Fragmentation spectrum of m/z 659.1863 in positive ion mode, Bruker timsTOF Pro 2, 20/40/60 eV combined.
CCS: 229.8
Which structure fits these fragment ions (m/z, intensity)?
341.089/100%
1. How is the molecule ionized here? [2M+Na]+
2. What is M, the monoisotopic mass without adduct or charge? 318.0991
3. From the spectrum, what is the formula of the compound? C14H14F4N2O2
4. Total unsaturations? 7
